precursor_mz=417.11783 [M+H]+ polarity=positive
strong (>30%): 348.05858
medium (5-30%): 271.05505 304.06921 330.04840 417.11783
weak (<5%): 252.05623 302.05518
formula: C20H15F3N4O3
fragments: 348.05858 C16H9F3N3O3+; 330.04840 C16H7F3N3O2+; 304.06921 C15H9F3N3O+
class: Naphthyridines
groups: carboxylic acid; primary amine; benzene ring; pyridine; piperidine; pyrrolidine; aryl fluoride
smiles: NC1C2CN(c3nc4c(cc3F)c(=O)c(C(=O)O)cn4-c3ccc(F)cc3F)CC12
name: Trovafloxacin
instrument: Orbitrap ID-X
collision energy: NCE 45
